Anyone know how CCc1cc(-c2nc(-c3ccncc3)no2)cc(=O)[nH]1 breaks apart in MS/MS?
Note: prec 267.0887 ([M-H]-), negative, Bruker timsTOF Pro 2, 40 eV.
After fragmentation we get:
strong (>30%): 237.0423
medium (5-30%): 118.0397 209.0581 210.0560 222.0694 223.0615 252.0642
CCS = 166.9
